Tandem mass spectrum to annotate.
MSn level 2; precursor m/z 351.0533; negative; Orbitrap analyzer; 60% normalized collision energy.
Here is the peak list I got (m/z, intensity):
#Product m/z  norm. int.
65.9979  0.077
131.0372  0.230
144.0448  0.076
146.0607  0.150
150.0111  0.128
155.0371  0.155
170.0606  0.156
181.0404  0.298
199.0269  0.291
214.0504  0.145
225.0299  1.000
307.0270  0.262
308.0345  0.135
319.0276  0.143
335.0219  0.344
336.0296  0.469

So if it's [M-H]-, the molecule itself is 351.0533 + 1.0073 = 352.0606 Da.
Only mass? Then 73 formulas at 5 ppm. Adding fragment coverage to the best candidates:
C15H11F3N4OS 0.0 ppm, 100%
C14H14Cl2N6O -0.1 ppm, 100%
C17H9FN4O4 -0.6 ppm, 100%
C18H13N2O4P -2.0 ppm, 100%
C19H13ClN2O3 -2.5 ppm, 100%
Explained-intensity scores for C19H13ClN2O3 and C14H14Cl2N6O are indistinguishable; the molecular formula is C19H13ClN2O3 (-2.5 ppm, RDBE 14).
Diagnostic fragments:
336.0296 C18H9ClN2O3-, loss of a methyl radical (CH3)
335.0219 C18H8ClN2O3-, loss of CH4
307.0270 C17H8ClN2O2-, loss of C2H4O
225.0299 C12H5N2O3-, loss of C7H7Cl
181.0404 C11H5N2O-, loss of C8H7ClO2
Observed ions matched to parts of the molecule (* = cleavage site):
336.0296 *n1c2c(c3cc(O)ccc31)C(=O)C(Nc1ccc(Cl)cc1)=CC2=O
335.0219 *n1c2c(c3cc(O)ccc31)C(=O)C(Nc1ccc(Cl)cc1)=CC2=O
225.0299 *NC1=CC(=O)c2c(c3cc(O)ccc3n2*)C1=O
Identification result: Antifungal agent 1 (C19H13ClN2O3) with SMILES Cn1c2c(c3cc(O)ccc31)C(=O)C(Nc1ccc(Cl)cc1)=CC2=O.
